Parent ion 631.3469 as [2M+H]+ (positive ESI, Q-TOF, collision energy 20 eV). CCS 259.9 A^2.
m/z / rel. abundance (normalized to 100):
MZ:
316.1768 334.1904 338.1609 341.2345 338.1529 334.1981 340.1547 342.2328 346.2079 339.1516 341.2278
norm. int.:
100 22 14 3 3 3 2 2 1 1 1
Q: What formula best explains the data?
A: C16H21N5O2
Q: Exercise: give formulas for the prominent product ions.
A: 316.1768 C16H22N5O2+
